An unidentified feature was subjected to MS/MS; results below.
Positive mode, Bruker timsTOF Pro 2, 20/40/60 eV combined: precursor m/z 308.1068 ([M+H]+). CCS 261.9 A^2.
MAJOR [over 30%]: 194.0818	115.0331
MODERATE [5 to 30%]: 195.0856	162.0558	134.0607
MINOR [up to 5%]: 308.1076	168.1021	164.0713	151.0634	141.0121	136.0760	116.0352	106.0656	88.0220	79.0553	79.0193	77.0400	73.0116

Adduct [M+H]+ -> M = 308.1068 - 1.0073 = 307.0995 Da
Filtering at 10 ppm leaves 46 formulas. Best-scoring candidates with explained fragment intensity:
C14H17N3O3S +1.5 ppm, 100%
C11H18FN3O4S -2.2 ppm, 100%
C9H12F3N7O2 -3.0 ppm, 97%
C9H18ClN7OS +4.3 ppm, 98%
C8H18N7O2PS +4.9 ppm, 100%
Equal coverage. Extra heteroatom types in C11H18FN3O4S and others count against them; C14H17N3O3S stands (+1.5 ppm, RDBE 8).
Can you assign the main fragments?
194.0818 C10H12NO3+, loss of C4H6N2S
162.0558 C9H8NO2+, loss of C5H10N2OS
141.0121 C5H5N2OS+, loss of C9H13NO2
134.0607 C8H8NO+, loss of C6H10N2O2S
115.0331 C4H7N2S+, loss of C10H11NO3
106.0656 C7H8N+, loss of C7H10N2O3S
Conclusion: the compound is CCc1[nH]c(C(=O)Nc2ncc(C)s2)c(C)c1C(=O)OC, formula C14H17N3O3S.
